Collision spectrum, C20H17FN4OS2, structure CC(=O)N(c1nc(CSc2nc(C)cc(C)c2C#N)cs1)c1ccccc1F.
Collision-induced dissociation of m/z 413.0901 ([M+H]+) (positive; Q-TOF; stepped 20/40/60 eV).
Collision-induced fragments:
128.0169  6.1
163.0672  7.8
167.0079  4.5
207.0395  100.0
209.0357  5.4
249.0498  23.8
371.0797  16.5
413.0901  22.4
CCS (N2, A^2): 191.9
